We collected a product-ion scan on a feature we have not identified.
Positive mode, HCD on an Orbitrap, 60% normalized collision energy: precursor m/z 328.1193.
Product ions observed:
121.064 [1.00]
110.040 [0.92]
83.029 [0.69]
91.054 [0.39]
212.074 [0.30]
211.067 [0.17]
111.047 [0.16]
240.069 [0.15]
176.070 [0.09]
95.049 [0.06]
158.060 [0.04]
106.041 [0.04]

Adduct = [M+H]+
Formula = C16H14FN5O2
Smiles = COc1cccc(CNC(=O)c2nnn(-c3ccc(F)cc3)n2)c1
